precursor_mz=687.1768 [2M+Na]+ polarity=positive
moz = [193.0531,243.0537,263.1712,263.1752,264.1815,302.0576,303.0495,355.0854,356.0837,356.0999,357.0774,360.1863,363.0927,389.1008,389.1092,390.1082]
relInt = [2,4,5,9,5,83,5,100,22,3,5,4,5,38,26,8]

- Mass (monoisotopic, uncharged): 332.0943
- State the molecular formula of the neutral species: C15H16N4O3S
- What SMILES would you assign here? Cc1cc(NC(=O)c2ccc(S(C)(=O)=O)cc2)n(CCC#N)n1
- Instrument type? Bruker timsTOF Pro 2
- Collision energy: 40 eV
- CCS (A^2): 249.6
